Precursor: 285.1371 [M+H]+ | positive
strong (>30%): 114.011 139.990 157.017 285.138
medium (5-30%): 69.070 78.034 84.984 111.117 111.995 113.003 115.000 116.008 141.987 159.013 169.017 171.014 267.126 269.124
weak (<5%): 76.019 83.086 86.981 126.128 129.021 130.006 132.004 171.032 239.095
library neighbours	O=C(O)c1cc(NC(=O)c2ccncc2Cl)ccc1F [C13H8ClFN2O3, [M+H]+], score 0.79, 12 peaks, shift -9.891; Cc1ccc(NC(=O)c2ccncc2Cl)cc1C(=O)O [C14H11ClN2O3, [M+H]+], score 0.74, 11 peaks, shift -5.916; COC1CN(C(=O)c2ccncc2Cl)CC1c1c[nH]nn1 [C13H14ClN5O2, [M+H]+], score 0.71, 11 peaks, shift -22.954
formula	C14H21ClN2O2
rdbe	5
smiles	N(CC(CC)(CC)CCO)C(=O)c1ccncc1Cl
instrument	Bruker timsTOF Pro 2
collision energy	stepped 20/40/60 eV
ccs	172.0
